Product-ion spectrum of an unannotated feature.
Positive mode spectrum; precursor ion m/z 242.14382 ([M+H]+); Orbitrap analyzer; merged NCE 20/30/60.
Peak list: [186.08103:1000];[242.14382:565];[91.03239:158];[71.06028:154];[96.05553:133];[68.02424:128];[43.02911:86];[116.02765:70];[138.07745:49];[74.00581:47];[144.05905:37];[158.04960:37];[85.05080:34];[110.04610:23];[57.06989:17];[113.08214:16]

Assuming [M+H]+, subtracting the adduct gives 242.14382 - 1.0073 = 241.1365 Da for the neutral.
Got 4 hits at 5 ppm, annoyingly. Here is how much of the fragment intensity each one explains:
C10H19N5S +1.8 ppm, 100%
C7H20FN5OS -3.0 ppm, 23%
C8H21FN3O2P +4.2 ppm, 13%
The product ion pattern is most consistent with C10H19N5S (mass error +1.8 ppm, RDBE 4).
Peak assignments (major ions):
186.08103 C6H12N5S+, loss of butene (C4H8)
158.04960 C4H8N5S+, loss of C6H12
138.07745 C5H8N5+, loss of C5H12S
Output: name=Terbutryn; formula=C10H19N5S; smiles=c1(NC(C)(C)C)nc(NCC)nc(SC)n1
